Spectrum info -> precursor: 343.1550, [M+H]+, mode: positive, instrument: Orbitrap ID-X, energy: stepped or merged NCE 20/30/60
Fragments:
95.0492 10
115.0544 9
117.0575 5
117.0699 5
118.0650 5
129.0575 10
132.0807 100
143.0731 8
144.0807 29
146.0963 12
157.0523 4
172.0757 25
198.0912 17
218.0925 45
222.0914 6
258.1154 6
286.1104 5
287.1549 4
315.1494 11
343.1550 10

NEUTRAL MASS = 342.1481
PRECURSOR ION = C21H19N4O+
FRAGMENTS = 172.0757 C11H10NO+, 144.0807 C10H10N+, 143.0731 C10H9N+
FORMULA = C21H18N4O
RDBE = 15
GROUPS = amide, benzene ring
SMILES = c1c(NC(=O)c2nnn(-c3ccccc3)c2CC)ccc2ccccc12
NAME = 5-ethyl-N-(2-naphthyl)-1-phenyl-1H-1,2,3-triazole-4-carboxamide
